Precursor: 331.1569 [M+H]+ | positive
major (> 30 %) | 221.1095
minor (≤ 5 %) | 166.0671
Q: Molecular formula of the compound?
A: C17H19FN4O2
Q: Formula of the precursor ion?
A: C17H20FN4O2+
Q: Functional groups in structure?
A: amide; tertiary amine; benzene ring; piperazine; aryl fluoride
Q: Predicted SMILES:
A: O=C(c1cccc(F)c1)N1CCN(Cc2nc(C3CC3)no2)CC1
Q: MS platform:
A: Bruker timsTOF Pro 2
Q: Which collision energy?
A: 20 eV
Q: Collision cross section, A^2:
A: 185.2
